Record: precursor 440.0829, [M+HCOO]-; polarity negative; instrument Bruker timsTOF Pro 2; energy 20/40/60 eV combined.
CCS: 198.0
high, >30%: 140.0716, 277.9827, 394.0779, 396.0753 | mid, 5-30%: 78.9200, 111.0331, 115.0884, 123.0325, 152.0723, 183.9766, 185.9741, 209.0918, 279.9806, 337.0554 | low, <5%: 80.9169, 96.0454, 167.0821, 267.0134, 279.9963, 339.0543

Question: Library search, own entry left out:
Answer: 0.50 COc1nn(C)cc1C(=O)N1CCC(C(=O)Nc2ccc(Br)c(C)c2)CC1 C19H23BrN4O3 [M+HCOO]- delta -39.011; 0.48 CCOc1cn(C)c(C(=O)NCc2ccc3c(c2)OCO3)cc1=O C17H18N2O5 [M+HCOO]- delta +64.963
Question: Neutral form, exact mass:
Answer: 395.0845
Question: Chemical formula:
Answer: C17H22BrN3O3
Question: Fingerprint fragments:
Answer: 78.9200 = bromide
Question: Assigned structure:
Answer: CCN(CC(=O)NC)C(=O)C1CC(=O)N(c2ccc(Br)c(C)c2)C1
Question: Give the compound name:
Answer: 2-{1-[1-(4-bromo-3-methylphenyl)-5-oxopyrrolidin-3-yl]-N-ethylformamido}-N-methylacetamide
